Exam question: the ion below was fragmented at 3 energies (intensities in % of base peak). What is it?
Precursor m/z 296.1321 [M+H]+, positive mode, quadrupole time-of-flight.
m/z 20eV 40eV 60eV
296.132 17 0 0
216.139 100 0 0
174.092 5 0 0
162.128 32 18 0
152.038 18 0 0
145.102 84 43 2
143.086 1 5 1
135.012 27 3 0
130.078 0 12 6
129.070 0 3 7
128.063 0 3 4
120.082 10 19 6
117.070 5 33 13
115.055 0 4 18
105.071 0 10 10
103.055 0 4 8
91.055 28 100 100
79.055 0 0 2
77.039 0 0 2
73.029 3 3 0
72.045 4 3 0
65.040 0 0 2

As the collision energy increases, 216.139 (C14H18NO+) gives way to 91.055 (C7H7+) as the dominant ion.
Note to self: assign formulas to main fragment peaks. 216.139 C14H18NO+; 162.128 C11H16N+; 152.038 C4H10NO3S+; 145.102 C11H13+; 135.012 C4H7O3S+; 130.078 C10H10+; 120.082 C8H10N+; 117.070 C9H9+
So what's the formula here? C15H21NO3S
Identify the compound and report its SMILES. CS(=O)(=O)CCC(=O)NC(Cc1ccccc1)C1CC1
